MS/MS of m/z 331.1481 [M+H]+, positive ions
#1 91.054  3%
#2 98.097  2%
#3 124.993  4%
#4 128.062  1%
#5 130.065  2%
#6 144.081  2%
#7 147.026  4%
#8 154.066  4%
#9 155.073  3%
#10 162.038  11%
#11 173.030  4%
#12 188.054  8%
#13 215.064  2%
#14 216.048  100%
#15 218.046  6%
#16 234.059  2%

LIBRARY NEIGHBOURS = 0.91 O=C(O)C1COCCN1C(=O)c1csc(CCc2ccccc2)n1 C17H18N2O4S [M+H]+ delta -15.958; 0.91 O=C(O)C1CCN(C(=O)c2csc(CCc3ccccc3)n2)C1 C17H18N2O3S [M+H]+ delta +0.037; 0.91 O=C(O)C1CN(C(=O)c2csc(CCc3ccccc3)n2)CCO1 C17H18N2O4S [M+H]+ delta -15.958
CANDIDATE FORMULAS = C13H25F3N2S2 (-0.9 ppm), C18H22N2O2S (+1.9 ppm), C8H23FN8OS2 (-3.6 ppm), C15H24Cl2N4 (+9.2 ppm), C14H26Cl2F2N2 (-10.0 ppm); 59 CHNOPSFCl formulas within 10 ppm
FORMULA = C18H22N2O2S
FRAGMENTS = 216.048 C12H10NOS+; 188.054 C11H10NS+; 124.993 C5H3NOS+
SMILES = CC1CN(C(=O)c2csc(CCc3ccccc3)n2)C(C)CO1
INSTRUMENT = Bruker timsTOF Pro 2
COLLISION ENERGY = 40 eV
CCS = 175.9
